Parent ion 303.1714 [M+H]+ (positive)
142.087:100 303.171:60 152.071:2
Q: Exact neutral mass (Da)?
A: 302.1630
Q: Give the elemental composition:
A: C17H22N2O3
Q: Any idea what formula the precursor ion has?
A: C17H23N2O3+
Q: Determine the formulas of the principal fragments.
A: 142.087 C7H12NO2+
Q: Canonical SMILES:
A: O=C(O)C1CCCN(CC(=O)N2c3ccccc3CC2C)C1
Q: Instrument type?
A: Bruker timsTOF Pro 2
Q: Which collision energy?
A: 20 eV
Q: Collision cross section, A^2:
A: 174.2
